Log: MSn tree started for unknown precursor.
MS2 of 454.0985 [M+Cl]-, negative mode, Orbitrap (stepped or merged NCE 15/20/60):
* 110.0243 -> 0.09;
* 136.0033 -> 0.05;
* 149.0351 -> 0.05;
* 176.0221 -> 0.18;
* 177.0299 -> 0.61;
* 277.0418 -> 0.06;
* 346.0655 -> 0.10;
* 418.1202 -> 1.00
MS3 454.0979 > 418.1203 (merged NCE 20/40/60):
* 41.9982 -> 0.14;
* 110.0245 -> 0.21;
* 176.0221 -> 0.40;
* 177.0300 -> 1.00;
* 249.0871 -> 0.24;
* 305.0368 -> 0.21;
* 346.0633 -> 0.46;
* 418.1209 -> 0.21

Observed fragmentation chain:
C20H19ClF2N3O5- -(ClH)-> C20H18F2N3O5-
1. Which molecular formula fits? C20H19F2N3O5
2. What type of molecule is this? Pyridines and derivatives / Pyridinecarboxylic acids and derivatives
3. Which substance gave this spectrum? Dolutegravir
4. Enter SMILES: CC1CCOC2Cn3cc(C(=O)NCc4ccc(F)cc4F)c(=O)c(O)c3C(=O)N12
